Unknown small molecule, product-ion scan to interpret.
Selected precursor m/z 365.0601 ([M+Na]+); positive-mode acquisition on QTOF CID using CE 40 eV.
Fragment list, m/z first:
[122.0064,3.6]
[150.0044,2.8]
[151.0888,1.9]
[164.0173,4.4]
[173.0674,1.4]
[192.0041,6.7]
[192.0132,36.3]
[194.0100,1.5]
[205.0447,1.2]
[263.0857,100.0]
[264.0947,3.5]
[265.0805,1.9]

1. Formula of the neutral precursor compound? C14H18N2O4S2
2. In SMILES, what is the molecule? Cc1oc(-c2cccs2)nc1C(=O)N(C)C(C)CS(C)(=O)=O
